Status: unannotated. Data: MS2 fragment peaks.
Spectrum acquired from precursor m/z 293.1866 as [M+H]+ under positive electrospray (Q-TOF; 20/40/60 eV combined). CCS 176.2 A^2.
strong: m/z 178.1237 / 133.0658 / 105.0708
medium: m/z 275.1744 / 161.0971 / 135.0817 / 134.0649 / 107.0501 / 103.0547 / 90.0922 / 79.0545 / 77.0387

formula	C16H24N2O3
groups	alcohol; urea; benzene ring
smiles	CCOc1ccc(C2CC2NC(=O)NCC(O)CC)cc1
